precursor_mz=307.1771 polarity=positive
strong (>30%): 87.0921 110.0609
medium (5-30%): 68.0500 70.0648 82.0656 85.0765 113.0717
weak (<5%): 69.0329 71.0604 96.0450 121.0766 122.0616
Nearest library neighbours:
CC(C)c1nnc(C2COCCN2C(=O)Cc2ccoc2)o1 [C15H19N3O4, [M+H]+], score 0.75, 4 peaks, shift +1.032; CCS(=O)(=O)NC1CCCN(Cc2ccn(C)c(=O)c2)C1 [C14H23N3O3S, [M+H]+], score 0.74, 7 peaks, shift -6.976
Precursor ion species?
[M+H]+
State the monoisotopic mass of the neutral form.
306.1692
From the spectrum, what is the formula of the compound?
C15H22N4O3
Annotate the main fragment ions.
110.0609 C6H8NO+, 87.0921 C4H11N2+, 68.0500 C4H6N+
Predicted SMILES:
C=CCNC(=O)N1CCN(C(=O)Cc2c(C)noc2C)CC1
Which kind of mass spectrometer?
Bruker timsTOF Pro 2
CE:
60 eV
CCS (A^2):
166.2
